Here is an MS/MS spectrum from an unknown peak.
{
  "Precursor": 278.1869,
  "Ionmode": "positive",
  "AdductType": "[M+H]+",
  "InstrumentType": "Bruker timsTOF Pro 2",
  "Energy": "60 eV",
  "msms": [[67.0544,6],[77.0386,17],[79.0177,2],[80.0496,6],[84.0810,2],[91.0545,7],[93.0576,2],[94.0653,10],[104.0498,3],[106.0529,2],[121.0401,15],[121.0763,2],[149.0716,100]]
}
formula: C15H23N3O2
smiles: CCOCC1CCN(C(=O)c2[nH]nc3c2CCCC3)C1
